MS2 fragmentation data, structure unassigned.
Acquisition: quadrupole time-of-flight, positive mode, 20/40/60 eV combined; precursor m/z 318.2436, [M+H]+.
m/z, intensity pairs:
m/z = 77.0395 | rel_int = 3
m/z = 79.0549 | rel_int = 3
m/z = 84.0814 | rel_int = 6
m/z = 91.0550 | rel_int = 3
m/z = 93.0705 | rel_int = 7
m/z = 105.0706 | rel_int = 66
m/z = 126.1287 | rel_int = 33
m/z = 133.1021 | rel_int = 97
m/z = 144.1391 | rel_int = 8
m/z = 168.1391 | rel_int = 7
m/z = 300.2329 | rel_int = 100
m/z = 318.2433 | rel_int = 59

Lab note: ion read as [M+H]+, so M = 318.2436 - 1.0073 = 317.2363 Da.
Within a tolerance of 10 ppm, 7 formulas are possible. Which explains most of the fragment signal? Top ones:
C13H31N7S +0.5 ppm, 15%
C17H32FNO3 -0.9 ppm, 16%
C20H31NO2 +2.7 ppm, 100%
C13H28FN7O +7.5 ppm, 49%
C17H35NO2S -8.0 ppm, 16%
Given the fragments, C20H31NO2 is the most plausible formula (+2.7 ppm; RDBE 6).
Diagnostic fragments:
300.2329 C20H30NO+, loss of water (H2O)
144.1391 C8H18NO+, loss of C12H14O
133.1021 C10H13+, loss of C10H19NO2
126.1287 C8H16N+, loss of C12H16O2
105.0706 C8H9+, loss of C12H23NO2
Answer: C20H31NO2, CCCC1(O)CCN(C(=O)CC(C)(C)c2ccc(C)cc2)CC1
